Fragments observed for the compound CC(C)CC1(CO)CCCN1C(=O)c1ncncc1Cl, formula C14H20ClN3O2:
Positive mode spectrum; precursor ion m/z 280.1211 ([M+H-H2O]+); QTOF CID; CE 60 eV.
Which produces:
strong (>30%): 96.0821 112.9890
medium (5-30%): 85.9819
weak (<5%): 221.9992
CCS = 164.6
